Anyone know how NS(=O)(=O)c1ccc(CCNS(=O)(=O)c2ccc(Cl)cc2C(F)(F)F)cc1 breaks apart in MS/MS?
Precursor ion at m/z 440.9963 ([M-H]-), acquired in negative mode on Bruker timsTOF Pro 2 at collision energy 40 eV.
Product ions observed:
78.973 [16] 154.011 [7] 169.024 [8] 170.029 [100] 178.989 [8] 194.995 [3] 257.958 [9]
CCS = 192.4
